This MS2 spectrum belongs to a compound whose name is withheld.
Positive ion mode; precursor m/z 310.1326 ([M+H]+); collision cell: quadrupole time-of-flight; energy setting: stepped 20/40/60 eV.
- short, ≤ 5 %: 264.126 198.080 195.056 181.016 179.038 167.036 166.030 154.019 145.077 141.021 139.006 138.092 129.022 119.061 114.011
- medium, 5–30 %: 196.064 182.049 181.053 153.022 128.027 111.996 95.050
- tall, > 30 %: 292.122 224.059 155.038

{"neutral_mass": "309.1244", "precursor_ion": "C15H21ClN3O2+", "fragments": "292.122 C15H19ClN3O+, 224.059 C10H11ClN3O+, 155.038 C7H8ClN2+", "neutral_losses": "H2O (water) to 292.122", "formula": "C15H20ClN3O2", "rdbe": "7", "groups": "amide; alcohol; pyridine; piperazine; aryl chloride", "smiles": "CC(O)(C(=O)N1CCN(c2ncccc2Cl)CC1)C1CC1"}
